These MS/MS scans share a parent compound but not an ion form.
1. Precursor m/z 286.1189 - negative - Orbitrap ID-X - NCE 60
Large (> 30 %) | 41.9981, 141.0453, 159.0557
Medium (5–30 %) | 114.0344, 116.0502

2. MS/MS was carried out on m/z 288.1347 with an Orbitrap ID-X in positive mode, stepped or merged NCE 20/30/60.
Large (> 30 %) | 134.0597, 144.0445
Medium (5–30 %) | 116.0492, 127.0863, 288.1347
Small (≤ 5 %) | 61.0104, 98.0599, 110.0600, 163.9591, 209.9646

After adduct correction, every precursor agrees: 287.1262 from 286.1189 as [M-H]-; 287.1274 from 288.1347 as [M+H]+.
FORMULA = C15H17N3O3
FRAGMENTS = from the [M-H]- precursor, 159.0557 C9H7N2O-, 141.0453 C9H5N2-, 116.0502 C8H6N-, 114.0344 C8H4N-, 41.9981 CNO-
SMILES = NC(=O)C1(O)CCN(C(=O)c2cccc3cc[nH]c23)CC1
NAME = 4-hydroxy-1-(1H-indole-7-carbonyl)piperidine-4-carboxamide
